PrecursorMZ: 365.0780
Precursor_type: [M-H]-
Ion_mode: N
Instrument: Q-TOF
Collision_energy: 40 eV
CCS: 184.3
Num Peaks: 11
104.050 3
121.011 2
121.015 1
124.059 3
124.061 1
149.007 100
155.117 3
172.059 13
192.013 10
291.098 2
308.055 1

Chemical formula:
C17H16F2N2O3S
Assigned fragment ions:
192.013 C9H6NO2S-; 172.059 C8H8F2NO-; 149.007 C8H5OS-
Best-matching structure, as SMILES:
Cc1ccc(NC(=O)c2ccccc2SCC(N)=O)cc1OC(F)F
